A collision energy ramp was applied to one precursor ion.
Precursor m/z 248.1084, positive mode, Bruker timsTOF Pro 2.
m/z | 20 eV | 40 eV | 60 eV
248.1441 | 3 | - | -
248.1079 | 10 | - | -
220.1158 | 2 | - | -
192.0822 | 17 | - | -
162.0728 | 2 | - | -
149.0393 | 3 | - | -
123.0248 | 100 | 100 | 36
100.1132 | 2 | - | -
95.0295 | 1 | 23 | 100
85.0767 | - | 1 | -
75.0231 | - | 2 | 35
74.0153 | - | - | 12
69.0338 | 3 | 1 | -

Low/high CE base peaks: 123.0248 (C7H4FO+) / 95.0295 (C6H4F+).
{"adduct": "[M+H-H2O]+", "fragments": "192.0822 C11H11FNO+, 123.0248 C7H4FO+, 95.0295 C6H4F+, 75.0231 C6H3+, 74.0153 C6H2+", "formula": "C14H16FNO3", "name": "3-[N-cyclopropyl-1-(2-fluorophenyl)formamido]-2-methylpropanoic acid", "smiles": "CC(CN(C(=O)c1ccccc1F)C1CC1)C(=O)O"}
